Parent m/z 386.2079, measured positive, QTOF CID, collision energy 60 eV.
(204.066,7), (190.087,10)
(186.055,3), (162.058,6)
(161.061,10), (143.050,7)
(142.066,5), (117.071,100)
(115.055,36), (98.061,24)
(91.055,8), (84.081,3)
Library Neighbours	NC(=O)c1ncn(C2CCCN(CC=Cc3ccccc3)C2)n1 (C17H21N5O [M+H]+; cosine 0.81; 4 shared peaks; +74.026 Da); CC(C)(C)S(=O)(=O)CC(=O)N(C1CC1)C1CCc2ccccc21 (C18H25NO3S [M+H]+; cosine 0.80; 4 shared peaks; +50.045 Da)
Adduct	[M+H]+
Formula	C21H27N3O4
Precursor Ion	C21H28N3O4+
Fragments	204.066 C11H10NO3+, 190.087 C11H12NO2+, 161.061 C10H9O2+, 143.050 C10H7O+, 117.071 C9H9+, 115.055 C9H7+, 98.061 C5H8NO+, 91.055 C7H7+
Diagnostic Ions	91.055 = benzyl/tropylium; 84.081 = tetrahydropyridinium (piperidine type)
Smiles	O=C(O)c1cccc2c1CCN(C(=O)C1CCCN(C(=O)N3CCCC3)C1)C2
